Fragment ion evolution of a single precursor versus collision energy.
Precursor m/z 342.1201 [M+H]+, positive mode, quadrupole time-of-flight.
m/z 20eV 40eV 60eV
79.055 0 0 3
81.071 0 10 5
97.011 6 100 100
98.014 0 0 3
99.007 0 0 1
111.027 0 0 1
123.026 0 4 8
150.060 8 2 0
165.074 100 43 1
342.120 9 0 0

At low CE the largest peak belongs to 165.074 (C10H13S+); by high CE, 97.011 (C5H5S+) is largest.
Q: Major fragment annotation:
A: 165.074 C10H13S+; 97.011 C5H5S+
Q: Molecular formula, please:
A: C16H23NO3S2
Q: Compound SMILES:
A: CS(=O)(=O)C1CCN(C(=O)C2(c3cccs3)CCCCC2)C1
Q: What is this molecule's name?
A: 3-methanesulfonyl-1-[1-(thiophen-2-yl)cyclohexanecarbonyl]pyrrolidine
